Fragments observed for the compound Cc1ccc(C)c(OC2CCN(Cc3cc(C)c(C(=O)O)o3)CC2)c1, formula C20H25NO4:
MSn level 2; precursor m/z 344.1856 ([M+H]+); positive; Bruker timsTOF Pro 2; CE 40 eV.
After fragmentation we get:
dominant:
139.039 [C7H7O3+]
intermediate:
83.049 [C5H7O+] / 93.034 [C6H5O+] / 111.045 [C6H7O2+]
minor:
84.081 [C5H10N+] / 95.050 [C6H7O+]
CCS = 192.5
